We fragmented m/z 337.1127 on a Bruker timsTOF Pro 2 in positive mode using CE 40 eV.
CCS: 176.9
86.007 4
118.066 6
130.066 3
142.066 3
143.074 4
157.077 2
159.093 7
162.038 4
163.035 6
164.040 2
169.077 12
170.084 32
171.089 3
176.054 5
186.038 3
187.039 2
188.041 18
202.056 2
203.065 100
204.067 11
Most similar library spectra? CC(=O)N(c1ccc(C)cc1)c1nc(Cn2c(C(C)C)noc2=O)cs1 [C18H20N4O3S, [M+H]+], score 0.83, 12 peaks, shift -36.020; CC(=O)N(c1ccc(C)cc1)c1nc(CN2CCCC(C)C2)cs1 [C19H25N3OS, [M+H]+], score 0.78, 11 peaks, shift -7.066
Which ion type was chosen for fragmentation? [M+H]+
Which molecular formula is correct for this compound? C18H16N4OS
Please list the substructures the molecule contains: aniline nitrogen; nitrile; benzene ring; pyridine; thiazole
Which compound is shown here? 4-methyl-1-({2-[(2-methylphenyl)amino]-1,3-thiazol-4-yl}methyl)-2-oxo-1,2-dihydropyridine-3-carbonitrile
Proposed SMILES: n1(Cc2csc(Nc3ccccc3C)n2)ccc(C)c(C#N)c1=O
